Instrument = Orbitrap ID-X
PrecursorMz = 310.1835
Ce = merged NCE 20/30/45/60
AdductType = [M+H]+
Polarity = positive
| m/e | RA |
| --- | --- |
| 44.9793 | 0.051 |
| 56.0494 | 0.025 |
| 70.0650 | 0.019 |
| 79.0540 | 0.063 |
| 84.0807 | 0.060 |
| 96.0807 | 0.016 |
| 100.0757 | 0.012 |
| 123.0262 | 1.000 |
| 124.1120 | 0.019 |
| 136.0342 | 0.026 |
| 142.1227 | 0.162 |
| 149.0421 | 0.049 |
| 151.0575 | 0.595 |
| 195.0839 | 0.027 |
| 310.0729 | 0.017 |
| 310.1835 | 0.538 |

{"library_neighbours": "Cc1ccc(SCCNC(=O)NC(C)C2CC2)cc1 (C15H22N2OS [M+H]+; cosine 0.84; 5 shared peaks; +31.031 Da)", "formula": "C17H27NO2S", "smiles": "Cc1ccc(SCCOCCN2CC(C)OC(C)C2)cc1"}
